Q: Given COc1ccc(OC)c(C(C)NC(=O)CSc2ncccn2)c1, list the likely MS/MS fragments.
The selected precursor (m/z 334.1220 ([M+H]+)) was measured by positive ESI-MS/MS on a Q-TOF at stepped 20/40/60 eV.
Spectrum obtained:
MAJOR (>30%)	150.0674, 165.0912 [C10H13O2+]
MODERATE (5-30%)	77.0382 [C6H5+], 79.0539 [C6H7+], 103.0547 [C8H7+], 105.0700 [C8H9+], 125.0170 [C5H5N2S+], 135.0449 [C8H7O2+], 135.0807 [C9H11O+], 153.0121 [C6H5N2OS+]
MINOR (<5%)	79.0571, 91.0542 [C7H7+], 107.0493 [C7H7O+], 170.0366 [C6H8N3OS+]
